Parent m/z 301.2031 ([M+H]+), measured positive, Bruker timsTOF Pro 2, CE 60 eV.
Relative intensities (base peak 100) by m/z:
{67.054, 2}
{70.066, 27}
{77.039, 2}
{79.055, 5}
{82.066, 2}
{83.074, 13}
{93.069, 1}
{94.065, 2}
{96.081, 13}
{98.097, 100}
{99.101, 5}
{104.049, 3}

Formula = C17H24N4O
Smiles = CN1CCC(Oc2ccc(CNCc3ncc[nH]3)cc2)CC1
Name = [(1H-imidazol-2-yl)methyl]({4-[(1-methylpiperidin-4-yl)oxy]phenyl}methyl)amine
